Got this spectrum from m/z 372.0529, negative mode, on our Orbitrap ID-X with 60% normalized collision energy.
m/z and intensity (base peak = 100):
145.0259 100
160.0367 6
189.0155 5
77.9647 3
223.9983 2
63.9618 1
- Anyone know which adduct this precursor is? [M-H]-
- Empirical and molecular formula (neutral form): C16H14F3NO4S
- What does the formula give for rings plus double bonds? 9
- Predicted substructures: carboxylic acid; sulfonamide; benzene ring; trifluoromethyl
- Can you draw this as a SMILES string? O=C(O)C(Cc1ccccc1)NS(=O)(=O)c1ccccc1C(F)(F)F
